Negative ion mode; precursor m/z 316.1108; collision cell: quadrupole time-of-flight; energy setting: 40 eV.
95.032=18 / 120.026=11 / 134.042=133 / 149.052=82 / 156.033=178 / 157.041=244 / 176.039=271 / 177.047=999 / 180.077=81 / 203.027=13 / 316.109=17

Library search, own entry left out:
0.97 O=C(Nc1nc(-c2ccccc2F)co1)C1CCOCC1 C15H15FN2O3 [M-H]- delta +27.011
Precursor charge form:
[M-H]-
From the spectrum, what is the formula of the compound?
C16H16FN3O3
Interpreted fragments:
177.047 C9H6FN2O-, 176.039 C9H5FN2O-, 157.041 C9H5N2O-
Ring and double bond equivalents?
10
Which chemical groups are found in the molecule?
amide; lactam; benzene ring; aryl fluoride
Canonical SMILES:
c1ccc(F)c(-c2coc(NC(=O)C3CCCC(=O)N3C)n2)c1
